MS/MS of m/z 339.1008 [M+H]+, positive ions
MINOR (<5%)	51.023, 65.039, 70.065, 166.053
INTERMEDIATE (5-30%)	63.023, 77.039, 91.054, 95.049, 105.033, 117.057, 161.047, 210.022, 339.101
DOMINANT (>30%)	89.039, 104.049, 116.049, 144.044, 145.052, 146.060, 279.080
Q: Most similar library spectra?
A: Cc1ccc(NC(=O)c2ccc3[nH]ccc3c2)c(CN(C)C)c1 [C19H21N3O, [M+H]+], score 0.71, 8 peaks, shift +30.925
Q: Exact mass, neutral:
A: 338.0936
Q: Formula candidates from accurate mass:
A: C15H18N2O5S (-0.4 ppm), C10H21F2O8P (-2.0 ppm), C11H21ClF2O7 (-2.6 ppm); 49 CHNOPSFCl formulas within 5 ppm
Q: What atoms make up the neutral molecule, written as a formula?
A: C15H18N2O5S
Q: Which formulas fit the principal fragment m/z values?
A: 279.080 C13H15N2O3S+; 210.022 C9H8NO3S+; 146.060 C9H8NO+; 145.052 C9H7NO+; 144.044 C9H6NO+; 117.057 C8H7N+; 116.049 C8H6N+; 63.023 C5H3+
Q: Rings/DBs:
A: 8
Q: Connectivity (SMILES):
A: CC(C)C(NS(=O)(=O)c1cnc(-c2ccccc2)o1)C(=O)OC
Q: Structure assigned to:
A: methyl (2S)-3-methyl-2-(2-phenyl-1,3-oxazole-5-sulfonamido)butanoate
Q: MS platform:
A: Orbitrap ID-X, MSn scans merged into one pseudo-MS2
Q: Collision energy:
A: NCE 20/30/40/60 merged
